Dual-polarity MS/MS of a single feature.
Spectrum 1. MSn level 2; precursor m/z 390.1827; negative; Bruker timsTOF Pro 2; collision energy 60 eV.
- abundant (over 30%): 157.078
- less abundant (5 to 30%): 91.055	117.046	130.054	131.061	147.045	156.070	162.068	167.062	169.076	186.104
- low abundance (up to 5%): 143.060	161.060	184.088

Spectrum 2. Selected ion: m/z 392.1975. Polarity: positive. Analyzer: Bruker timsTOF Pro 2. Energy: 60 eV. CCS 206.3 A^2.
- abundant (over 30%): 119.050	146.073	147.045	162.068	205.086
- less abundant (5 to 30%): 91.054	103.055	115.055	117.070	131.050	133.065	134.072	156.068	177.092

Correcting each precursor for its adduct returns 391.1900 from 390.1827 as [M-H]-; 391.1902 from 392.1975 as [M+H]+.
Formula	C23H25N3O3
Fragments	from the [M-H]- precursor, 157.078 C10H9N2-; 156.070 C10H8N2-; 147.045 C9H7O2-; 131.061 C8H7N2-; 130.054 C8H6N2-
Smiles	CC=Cc1cc(C(=O)N2CCCC2c2nc3ccccc3[nH]2)cc(OC)c1OC
